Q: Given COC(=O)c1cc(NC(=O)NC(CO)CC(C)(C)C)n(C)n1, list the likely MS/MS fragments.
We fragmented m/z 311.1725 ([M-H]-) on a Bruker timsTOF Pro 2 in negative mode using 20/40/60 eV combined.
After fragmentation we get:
139.0382,19
152.0459,2 "C6H6N3O2-"
154.0620,100 "C6H8N3O2-"
156.1025,68 "C8H14NO2-"
311.1744,9 "C14H23N4O4-"
CCS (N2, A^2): 184.1
